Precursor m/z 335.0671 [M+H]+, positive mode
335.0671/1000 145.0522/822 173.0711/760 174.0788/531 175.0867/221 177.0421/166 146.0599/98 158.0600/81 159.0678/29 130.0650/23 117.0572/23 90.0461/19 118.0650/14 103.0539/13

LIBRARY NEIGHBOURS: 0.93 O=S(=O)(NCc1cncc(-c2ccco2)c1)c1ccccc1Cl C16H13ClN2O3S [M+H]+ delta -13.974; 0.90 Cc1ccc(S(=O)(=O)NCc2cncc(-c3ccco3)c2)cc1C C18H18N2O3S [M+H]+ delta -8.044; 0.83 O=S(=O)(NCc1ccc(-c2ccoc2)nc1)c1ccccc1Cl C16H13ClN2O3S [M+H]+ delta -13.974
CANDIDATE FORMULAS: C13H13F3N2O3S (-0.2 ppm), C9H12FN6O5P (+2.2 ppm), C16H15FN2OS2 (-3.5 ppm), C11H20Cl2O7 (+3.6 ppm), C9H15N6O4PS (-4.5 ppm); 51 CHNOPSFCl formulas within 5 ppm
FORMULA: C13H13F3N2O3S
SMILES: O=S(=O)(CCC(F)(F)F)NCc1cncc(-c2ccco2)c1
INSTRUMENT: Orbitrap ID-X
COLLISION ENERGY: NCE 20/45/60 merged
